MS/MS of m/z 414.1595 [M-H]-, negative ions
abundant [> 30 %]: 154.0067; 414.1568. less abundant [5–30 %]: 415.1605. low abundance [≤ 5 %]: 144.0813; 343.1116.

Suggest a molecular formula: C22H26ClN3O3. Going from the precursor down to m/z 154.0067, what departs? C15H20N2O2. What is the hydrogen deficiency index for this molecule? 11. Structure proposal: CN(Cc1ccccc1N1CCOCC1)C(=O)CCNC(=O)c1ccc(Cl)cc1. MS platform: Bruker timsTOF Pro 2. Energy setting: stepped 20/40/60 eV. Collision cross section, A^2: 203.6.
